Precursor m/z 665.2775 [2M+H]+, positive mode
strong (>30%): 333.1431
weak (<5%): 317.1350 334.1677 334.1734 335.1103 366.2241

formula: C15H19F3N2O3
precursor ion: C30H39F6N4O6+
instrument: Bruker timsTOF Pro 2
collision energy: 40 eV
ccs: 244.7
